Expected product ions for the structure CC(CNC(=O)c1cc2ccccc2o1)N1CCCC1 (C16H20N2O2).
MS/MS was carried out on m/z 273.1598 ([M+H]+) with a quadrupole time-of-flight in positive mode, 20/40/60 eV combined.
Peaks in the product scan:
small	112.112 [C7H14N+]
large	89.039 [C7H5+],145.029 [C9H5O2+],202.087 [C12H12NO2+],273.161 [C16H21N2O2+]
CCS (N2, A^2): 166.8
